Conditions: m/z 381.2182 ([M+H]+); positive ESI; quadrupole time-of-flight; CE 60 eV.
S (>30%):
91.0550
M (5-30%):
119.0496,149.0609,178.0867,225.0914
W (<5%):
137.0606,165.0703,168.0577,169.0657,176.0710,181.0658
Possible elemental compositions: C14H30FN6O3P (+2.2 ppm), C23H28N2O3 (+2.4 ppm), C14H33N6O2PS (-3.7 ppm), C23H31ClF2 (+7.1 ppm), C17H33ClN2O5 (+8.2 ppm); 52 CHNOPSFCl formulas within 10 ppm. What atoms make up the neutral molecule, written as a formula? C23H28N2O3. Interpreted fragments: 178.0867 C10H12NO2+; 149.0609 C9H9O2+; 91.0550 C7H7+. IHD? 11. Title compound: N-[(2,3-dihydro-1,4-benzodioxin-6-yl)methyl]-N-methyl-4-[(piperidin-1-yl)methyl]benzamide. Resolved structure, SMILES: c1cc(CN2CCCCC2)ccc1C(=O)N(C)Cc1ccc2c(c1)OCCO2.
